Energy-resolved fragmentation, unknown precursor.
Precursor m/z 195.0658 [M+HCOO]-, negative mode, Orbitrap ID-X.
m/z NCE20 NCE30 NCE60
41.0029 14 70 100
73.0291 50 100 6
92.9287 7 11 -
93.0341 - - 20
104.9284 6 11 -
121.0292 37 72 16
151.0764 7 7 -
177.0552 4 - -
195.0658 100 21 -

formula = C9H10O2
name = 4-Allylpyrocatechol
smiles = C=CCc1ccc(O)c(O)c1
reported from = Piper betle, Dracaena draco, among others
